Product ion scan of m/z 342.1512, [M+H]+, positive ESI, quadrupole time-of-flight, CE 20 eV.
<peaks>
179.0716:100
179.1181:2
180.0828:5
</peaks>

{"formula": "C17H21F2NO4", "precursor_ion": "C17H22F2NO4+", "smiles": "CC(NC(=O)C1CCC(F)(F)CC1)c1ccc(OCC(=O)O)cc1"}
